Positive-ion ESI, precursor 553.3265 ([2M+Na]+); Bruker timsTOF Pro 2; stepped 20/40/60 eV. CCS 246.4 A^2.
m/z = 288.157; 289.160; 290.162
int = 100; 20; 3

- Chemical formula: C15H23NO3
- Interpreted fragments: 288.157 C15H23NNaO3+
